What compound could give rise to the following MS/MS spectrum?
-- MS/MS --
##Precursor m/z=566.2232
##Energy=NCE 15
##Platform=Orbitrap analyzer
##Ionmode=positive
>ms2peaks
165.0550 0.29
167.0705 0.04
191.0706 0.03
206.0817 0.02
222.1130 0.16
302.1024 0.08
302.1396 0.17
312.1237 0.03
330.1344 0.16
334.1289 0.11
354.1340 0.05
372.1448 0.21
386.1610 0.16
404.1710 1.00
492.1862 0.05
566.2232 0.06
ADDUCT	[M+H]+
NEUTRAL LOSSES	C6H10O5 (an anhydrohexose) to 404.1710
FORMULA	C27H35NO12
NAME	Ipecoside
SMILES	C=CC1C(OC2OC(CO)C(O)C(O)C2O)OC=C(C(=O)OC)C1CC1c2cc(O)c(O)cc2CCN1C(C)=O
MAIN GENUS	Carapichea
